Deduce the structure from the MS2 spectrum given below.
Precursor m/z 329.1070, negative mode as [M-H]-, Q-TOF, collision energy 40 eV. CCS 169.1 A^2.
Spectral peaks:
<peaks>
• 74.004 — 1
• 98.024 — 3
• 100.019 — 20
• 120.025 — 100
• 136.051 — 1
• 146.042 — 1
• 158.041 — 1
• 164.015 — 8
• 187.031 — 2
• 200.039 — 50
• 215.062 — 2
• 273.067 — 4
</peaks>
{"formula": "C16H15FN4O3", "smiles": "Cc1noc(C2C(C)OCCN2C(=O)c2ccc(F)c(C#N)c2)n1", "name": "2-fluoro-5-[(2R,3S)-2-methyl-3-(3-methyl-1,2,4-oxadiazol-5-yl)morpholine-4-carbonyl]benzonitrile"}
